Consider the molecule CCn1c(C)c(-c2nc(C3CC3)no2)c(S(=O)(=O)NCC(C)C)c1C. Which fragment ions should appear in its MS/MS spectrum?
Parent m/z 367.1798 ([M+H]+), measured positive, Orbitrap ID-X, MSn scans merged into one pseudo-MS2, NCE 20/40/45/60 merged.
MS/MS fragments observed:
	367.1797=1000 [C17H27N4O3S+]
	163.0866=547
	246.1236=388
	230.1287=340 [C13H16N3O+]
	294.0907=280 [C13H16N3O3S+]
	135.0553=203
	197.0504=172 [C9H11NO2S+]
	107.0603=134
	182.0813=130
	151.0866=106
	70.0650=92 [C4H8N+]
	69.0334=80
